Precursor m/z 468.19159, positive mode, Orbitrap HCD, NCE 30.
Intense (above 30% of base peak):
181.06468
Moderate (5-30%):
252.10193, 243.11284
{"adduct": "[M+H]+", "formula": "C28H25N3O4", "smiles": "CCOc1ccc(-c2ccc(=O)n(CCNC(=O)C3c4ccccc4Oc4ccccc43)n2)cc1"}
